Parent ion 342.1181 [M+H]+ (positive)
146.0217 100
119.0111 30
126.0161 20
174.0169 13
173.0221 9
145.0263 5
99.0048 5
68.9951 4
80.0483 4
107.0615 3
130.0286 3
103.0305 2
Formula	C14H14F3N5O2
Rdbe	9
Smiles	COC1CN(C(=O)c2ccncc2C(F)(F)F)CC1c1c[nH]nn1
Name	4-[(3S,4S)-3-methoxy-4-(1H-1,2,3-triazol-4-yl)pyrrolidine-1-carbonyl]-3-(trifluoromethyl)pyridine
Instrument	Bruker timsTOF Pro 2
Collision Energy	60 eV
Ccs	170.2
